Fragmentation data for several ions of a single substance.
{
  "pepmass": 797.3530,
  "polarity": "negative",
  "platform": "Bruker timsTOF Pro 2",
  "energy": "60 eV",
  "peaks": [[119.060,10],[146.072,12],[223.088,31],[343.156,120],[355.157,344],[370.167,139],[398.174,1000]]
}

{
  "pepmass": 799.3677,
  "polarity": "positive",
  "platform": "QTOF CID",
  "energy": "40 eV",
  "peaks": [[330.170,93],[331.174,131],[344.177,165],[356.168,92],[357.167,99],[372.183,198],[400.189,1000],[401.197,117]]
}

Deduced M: 399.1801 from 797.3530 as [2M-H]-, 399.1802 from 799.3677 as [2M+H]+.
- Write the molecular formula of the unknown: C22H21N7O
- Top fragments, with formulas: from the [2M+H]+ precursor, 400.189 C22H22N7O+
- Identify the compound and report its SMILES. O=C(Nc1ccc(Cc2nnn[nH]2)cc1)C1CCn2c(cnc2-c2ccccc2)C1
